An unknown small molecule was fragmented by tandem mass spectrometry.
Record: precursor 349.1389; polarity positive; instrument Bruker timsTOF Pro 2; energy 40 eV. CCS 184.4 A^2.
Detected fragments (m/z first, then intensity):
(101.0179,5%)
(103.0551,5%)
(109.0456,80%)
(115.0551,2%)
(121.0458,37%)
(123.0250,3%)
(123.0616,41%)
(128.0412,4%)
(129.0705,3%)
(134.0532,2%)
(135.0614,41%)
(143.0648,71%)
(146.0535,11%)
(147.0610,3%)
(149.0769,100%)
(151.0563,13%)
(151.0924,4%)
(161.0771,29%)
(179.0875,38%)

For [M+H]+ the neutral molecule weighs 349.1389 - 1.0073 = 348.1316.
Searched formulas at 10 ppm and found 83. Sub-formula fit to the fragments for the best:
C11H21FN8S2 +0.5 ppm, 100%
C18H21FN2O2S +2.4 ppm, 100%
C23H18F2O -2.7 ppm, 100%
The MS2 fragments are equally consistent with C18H21FN2O2S and with C23H18F2O; C18H21FN2O2S is the formula (+2.4 ppm, RDBE 9).
Annotated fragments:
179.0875 C11H12FO+, loss of C7H10N2OS
149.0769 C10H10F+, loss of C8H12N2O2S
135.0614 C9H8F+, loss of C9H14N2O2S
123.0616 C8H8F+, loss of C10H14N2O2S
109.0456 C7H6F+, loss of C11H16N2O2S; fluorobenzyl
Fragmentation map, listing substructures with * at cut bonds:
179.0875 *C1(c2ccc(F)cc2)CCOCC1
All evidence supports C18H21FN2O2S with the connectivity CC(C)c1cnc(NC(=O)C2(c3ccc(F)cc3)CCOCC2)s1.
